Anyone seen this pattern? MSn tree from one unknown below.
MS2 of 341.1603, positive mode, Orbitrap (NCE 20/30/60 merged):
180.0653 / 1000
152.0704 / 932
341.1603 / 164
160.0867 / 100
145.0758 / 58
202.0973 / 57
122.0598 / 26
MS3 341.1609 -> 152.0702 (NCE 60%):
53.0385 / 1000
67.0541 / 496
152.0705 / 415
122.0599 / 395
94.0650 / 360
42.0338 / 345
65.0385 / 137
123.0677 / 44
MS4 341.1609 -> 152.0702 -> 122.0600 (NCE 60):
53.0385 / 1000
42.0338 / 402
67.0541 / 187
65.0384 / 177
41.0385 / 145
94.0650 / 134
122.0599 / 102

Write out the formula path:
C18H21N4O3+ -(C10H11N3O)-> C8H10NO2+ -(CH2O)-> C7H8NO+
- Precursor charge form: [M+H]+
- Based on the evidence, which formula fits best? C18H20N4O3
- 2D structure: COc1cn(CC(=O)NCc2nc3ccccc3n2C)c(C)cc1=O
